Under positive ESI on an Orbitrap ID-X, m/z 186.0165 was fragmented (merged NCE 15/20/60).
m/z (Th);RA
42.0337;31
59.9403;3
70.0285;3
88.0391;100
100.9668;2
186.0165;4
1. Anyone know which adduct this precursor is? [M+H]+
2. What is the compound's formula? C3H8NO6P
3. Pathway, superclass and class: Amino acids and Peptides / Small peptides
4. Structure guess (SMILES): NC(COP(=O)(O)O)C(=O)O
5. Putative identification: dl-O-Phosphoserine
6. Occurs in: Escherichia coli, Homo sapiens, Caenorhabditis elegans, Arabidopsis thaliana
